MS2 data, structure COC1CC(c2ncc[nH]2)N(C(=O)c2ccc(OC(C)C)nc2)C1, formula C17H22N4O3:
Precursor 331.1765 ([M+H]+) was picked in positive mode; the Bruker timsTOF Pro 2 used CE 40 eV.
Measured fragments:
<peaks>
168.114[0.02] "C8H14N3O+",
164.071[0.03] "C9H10NO2+",
122.024[1.00] "C6H4NO2+",
119.061[0.46] "C7H7N2+",
100.076[0.03] "C5H10NO+",
95.061[0.02] "C5H7N2+",
94.029[0.07] "C5H4NO+",
69.044[0.04] "C3H5N2+"
</peaks>
